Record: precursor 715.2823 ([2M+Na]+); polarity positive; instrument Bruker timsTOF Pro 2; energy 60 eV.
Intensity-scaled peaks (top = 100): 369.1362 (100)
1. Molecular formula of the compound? C17H22N4O2S
